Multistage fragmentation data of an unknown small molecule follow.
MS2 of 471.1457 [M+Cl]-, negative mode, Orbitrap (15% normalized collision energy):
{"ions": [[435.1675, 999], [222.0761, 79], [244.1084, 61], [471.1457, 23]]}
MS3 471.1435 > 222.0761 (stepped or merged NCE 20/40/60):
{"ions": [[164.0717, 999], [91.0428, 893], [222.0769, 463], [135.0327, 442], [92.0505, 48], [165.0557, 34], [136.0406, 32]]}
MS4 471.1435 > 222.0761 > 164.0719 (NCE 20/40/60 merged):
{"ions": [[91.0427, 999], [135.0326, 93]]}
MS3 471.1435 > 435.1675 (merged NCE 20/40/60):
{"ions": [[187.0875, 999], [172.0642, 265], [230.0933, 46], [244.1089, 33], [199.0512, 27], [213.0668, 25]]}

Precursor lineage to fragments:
C23H24ClN4O5- -(ClH)-> C23H23N4O5-
FORMULA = C23H24N4O5
SMILES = CCOC(=O)c1cccc(NC(=O)Cn2c(=O)c(CCC(=O)NC)nc3ccccc32)c1
NAME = ETHYL 3-(2-{3-[2-(METHYLCARBAMOYL)ETHYL]-2-OXO-1,2-DIHYDROQUINOXALIN-1-YL}ACETAMIDO)BENZOATE
